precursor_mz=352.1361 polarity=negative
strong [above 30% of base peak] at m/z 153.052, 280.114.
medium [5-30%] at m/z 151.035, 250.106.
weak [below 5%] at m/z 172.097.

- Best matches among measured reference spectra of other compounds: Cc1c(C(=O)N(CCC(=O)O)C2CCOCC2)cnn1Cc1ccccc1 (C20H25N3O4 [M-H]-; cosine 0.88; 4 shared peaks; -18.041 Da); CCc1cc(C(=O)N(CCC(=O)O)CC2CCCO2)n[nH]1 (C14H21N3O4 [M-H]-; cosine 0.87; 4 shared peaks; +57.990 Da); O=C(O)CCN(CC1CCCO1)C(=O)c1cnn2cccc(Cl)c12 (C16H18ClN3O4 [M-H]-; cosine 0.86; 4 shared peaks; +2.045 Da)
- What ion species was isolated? [M-H]-
- neutral_monoisotopic_mass: 353.1439
- Which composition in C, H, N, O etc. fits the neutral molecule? C18H21F2NO4
- Fragmentation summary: 280.114 C18H15FNO-, 250.106 C14H14F2NO-, 153.052 C9H7F2-, 151.035 C9H5F2-
- SMILES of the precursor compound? O=C(O)CCN(C(=O)C1CC1c1ccc(F)c(F)c1)C1CCOCC1
- Instrument: Bruker timsTOF Pro 2
- Which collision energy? 40 eV
- CCS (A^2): 194.0
